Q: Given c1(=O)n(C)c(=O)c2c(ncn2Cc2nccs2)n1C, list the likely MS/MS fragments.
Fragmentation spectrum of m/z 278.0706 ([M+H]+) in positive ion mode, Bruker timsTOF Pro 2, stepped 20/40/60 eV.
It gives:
intense (30-100%): 98.0069	278.0712 | moderate (5-30%): 125.0178	193.0550	221.0499 | faint (0-5%): 166.0442
CCS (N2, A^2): 157.0
